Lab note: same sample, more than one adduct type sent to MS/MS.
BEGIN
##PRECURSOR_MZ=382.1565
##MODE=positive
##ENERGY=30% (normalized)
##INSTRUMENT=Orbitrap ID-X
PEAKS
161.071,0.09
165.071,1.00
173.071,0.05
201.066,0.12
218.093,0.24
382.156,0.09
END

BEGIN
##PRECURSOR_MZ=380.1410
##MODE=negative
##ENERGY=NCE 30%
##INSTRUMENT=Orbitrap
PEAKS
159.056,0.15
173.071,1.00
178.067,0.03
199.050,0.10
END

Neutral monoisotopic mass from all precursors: 381.1492 from 382.1565 as [M+H]+, 381.1483 from 380.1410 as [M-H]-.
1. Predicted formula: C21H20FN3O3
2. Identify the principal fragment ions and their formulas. from the [M-H]- precursor, 199.050 C11H7N2O2-, 173.071 C10H9N2O-, 159.056 C9H7N2O-
3. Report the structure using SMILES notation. COc1cc2c(cc1F)CCC2NC(=O)Cn1c(C)nc2ccccc2c1=O
